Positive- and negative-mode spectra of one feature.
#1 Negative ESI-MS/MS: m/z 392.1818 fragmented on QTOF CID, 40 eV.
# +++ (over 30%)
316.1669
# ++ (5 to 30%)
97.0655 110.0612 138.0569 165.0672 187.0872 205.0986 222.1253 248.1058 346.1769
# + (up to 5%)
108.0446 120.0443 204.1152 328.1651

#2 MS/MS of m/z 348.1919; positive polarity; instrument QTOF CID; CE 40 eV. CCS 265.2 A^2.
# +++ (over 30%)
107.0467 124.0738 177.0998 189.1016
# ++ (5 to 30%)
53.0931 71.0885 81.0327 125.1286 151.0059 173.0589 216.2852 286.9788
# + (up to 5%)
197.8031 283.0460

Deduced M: 347.1836 from 392.1818 as [M+HCOO]-; 347.1846 from 348.1919 as [M+H]+.
formula: C18H25N3O4
fragments: from the [M+HCOO]- precursor, 346.1769 C18H24N3O4-, 316.1669 C17H22N3O3-, 222.1253 C11H16N3O2-, 205.0986 C11H13N2O2-, 110.0612 C6H8NO-
smiles: O=C(CC1=CCOCC1)NCC1CC(c2nc(C3CC3)no2)CC1O
